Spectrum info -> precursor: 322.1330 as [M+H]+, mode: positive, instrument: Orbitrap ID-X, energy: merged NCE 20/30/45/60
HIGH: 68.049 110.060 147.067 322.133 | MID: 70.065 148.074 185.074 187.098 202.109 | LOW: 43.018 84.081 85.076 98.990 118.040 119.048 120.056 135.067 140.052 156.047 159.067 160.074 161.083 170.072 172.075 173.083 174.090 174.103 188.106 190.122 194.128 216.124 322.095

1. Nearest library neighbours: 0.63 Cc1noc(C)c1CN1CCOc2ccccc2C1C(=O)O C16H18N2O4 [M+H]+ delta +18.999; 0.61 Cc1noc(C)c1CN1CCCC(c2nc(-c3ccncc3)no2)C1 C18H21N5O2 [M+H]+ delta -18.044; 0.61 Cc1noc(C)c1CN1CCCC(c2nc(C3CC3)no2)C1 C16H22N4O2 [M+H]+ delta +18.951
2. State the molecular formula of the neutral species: C14H19N5O2S
3. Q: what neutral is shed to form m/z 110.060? C8H12N4OS
4. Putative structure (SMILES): C1CN(Cc2c(C)noc2C)CCN1C(=O)c1snnc1C
